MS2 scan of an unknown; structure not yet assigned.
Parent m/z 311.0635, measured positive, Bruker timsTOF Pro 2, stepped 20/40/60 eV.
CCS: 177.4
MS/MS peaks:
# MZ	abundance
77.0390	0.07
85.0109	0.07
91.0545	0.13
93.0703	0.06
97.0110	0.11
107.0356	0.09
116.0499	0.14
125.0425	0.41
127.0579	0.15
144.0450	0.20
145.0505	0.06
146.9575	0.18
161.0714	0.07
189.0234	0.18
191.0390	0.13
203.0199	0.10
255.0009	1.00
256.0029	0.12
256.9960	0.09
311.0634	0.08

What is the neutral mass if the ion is [M+H]+? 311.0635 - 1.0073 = 310.0562 Da.
We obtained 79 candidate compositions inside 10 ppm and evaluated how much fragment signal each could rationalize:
C12H14N4O2S2 +1.3 ppm, 94%
C10H16FN2O4PS +3.2 ppm, 85%
C9H7FN8O4 -3.9 ppm, 79%
The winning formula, C12H14N4O2S2, shows a +1.3 ppm deviation and RDBE 8.
Working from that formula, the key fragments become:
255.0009 C8H7N4O2S2+, loss of butene (C4H8)
203.0199 C8H11O2S2+, loss of C4H4N4
146.9575 C4H3O2S2+, loss of C8H12N4
127.0579 C7H11S+, loss of C5H4N4O2S
125.0425 C7H9S+, loss of C5H6N4O2S
107.0356 C4H3N4+, loss of C8H12O2S2
85.0109 C4H5S+, loss of C8H10N4O2S
Annotated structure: 5-tert-butyl-N-(4-cyano-1H-pyrazol-5-yl)thiophene-2-sulfonamide (C12H14N4O2S2), CC(C)(C)c1ccc(S(=O)(=O)Nc2[nH]ncc2C#N)s1
